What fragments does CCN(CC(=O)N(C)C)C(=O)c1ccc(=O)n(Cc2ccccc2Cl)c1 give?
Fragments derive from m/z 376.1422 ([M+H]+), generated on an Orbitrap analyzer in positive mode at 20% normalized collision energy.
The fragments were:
125.0154 / 55
129.1024 / 5
157.0974 / 6
179.0819 / 4
207.0768 / 10
246.0321 / 100
331.0850 / 43
376.1427 / 13
